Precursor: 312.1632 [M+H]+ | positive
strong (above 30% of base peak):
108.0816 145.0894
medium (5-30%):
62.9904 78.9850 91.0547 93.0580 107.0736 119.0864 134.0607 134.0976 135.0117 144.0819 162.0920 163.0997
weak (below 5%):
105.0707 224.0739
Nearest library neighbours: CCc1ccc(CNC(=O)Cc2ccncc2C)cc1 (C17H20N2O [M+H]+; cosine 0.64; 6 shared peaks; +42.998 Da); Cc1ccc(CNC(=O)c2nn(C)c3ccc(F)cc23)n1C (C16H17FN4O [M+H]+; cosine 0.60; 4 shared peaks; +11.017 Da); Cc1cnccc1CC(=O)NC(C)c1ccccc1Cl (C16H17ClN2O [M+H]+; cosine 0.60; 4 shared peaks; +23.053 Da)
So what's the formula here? C16H25NO3S
What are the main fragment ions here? 163.0997 C10H13NO+, 145.0894 C10H11N+, 144.0819 C10H10N+, 135.0117 C4H7O3S+, 134.0607 C8H8NO+, 108.0816 C7H10N+, 107.0736 C7H9N+, 93.0580 C6H7N+
What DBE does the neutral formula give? 5
Please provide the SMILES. CCC(CC)N(C(=O)C(C)S(C)(=O)=O)c1cccc(C)c1
Which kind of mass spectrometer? Bruker timsTOF Pro 2
Collision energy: 40 eV
Collision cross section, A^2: 169.2
